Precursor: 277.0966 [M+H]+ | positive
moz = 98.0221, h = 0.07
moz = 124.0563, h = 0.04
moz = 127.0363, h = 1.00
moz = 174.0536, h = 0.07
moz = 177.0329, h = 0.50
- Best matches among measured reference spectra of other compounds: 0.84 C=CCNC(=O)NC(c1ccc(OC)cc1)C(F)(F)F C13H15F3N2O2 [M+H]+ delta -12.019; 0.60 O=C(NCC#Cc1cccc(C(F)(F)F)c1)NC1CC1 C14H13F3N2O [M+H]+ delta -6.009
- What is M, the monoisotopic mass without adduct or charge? 276.0886
- Candidate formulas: C7H18F2N4OS2 (+1.1 ppm), C12H12F4N2O (+2.7 ppm), C10H17N2O5P (+6.6 ppm), C15H17O3P (-8.0 ppm); 36 CHNOPSFCl formulas within 10 ppm
- Deduce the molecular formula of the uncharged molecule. C12H12F4N2O
- Precursor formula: C12H13F4N2O+
- Best-matching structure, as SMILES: Fc1ccc(C(NC(=O)NCC=C)C(F)(F)F)cc1
- MS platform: Bruker timsTOF Pro 2
- Collision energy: 40 eV
- Collision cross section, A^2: 153.9
